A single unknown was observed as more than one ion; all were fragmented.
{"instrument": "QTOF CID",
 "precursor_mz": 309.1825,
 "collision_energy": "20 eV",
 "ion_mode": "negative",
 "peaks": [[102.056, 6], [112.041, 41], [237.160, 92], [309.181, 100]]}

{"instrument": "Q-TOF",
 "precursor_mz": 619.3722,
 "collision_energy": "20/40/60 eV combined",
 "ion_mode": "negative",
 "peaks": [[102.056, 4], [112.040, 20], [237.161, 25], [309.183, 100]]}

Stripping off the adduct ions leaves 310.1898 from 309.1825 as [M-H]-; 310.1897 from 619.3722 as [2M-H]-.
1. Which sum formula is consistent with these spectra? C16H26N2O4
2. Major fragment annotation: from the [2M-H]- precursor, 309.183 C16H25N2O4-, 237.161 C13H21N2O2-, 112.040 C5H6NO2-, 102.056 C4H8NO2-
3. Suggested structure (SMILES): CC1CCC(N2CC(C(=O)N(C)CCC(=O)O)CC2=O)CC1
4. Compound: 3-{N-methyl-1-[1-(4-methylcyclohexyl)-5-oxopyrrolidin-3-yl]formamido}propanoic acid
